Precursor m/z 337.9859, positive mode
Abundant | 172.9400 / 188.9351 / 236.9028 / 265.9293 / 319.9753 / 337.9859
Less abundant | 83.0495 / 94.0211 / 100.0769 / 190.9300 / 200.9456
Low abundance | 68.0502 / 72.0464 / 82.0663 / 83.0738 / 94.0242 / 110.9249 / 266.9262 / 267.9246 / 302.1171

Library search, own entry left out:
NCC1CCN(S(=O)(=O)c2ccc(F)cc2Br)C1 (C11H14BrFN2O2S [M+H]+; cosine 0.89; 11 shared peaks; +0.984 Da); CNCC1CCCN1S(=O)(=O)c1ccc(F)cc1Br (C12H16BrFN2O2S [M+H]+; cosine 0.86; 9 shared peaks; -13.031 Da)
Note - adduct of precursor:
[M+H]+
State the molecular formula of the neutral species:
C11H13BrFNO3S
Enter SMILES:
O=S(=O)(c1ccc(F)cc1Br)N1CCC(O)CC1
MS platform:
Bruker timsTOF Pro 2
Which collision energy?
20/40/60 eV combined
Collision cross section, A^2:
155.5
